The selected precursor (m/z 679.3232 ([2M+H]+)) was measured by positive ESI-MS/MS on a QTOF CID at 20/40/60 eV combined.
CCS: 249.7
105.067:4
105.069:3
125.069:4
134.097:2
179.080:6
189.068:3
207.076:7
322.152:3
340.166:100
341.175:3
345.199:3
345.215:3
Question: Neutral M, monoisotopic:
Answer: 339.1583
Question: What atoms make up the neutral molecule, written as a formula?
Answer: C19H21N3O3
Question: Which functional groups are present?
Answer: amide, lactam, alcohol, benzene ring, pyridine
Question: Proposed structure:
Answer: O=C(Nc1cnccc1CO)C1CC(=O)N(CCc2ccccc2)C1
Question: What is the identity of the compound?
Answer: N-[4-(hydroxymethyl)pyridin-3-yl]-5-oxo-1-(2-phenylethyl)pyrrolidine-3-carboxamide
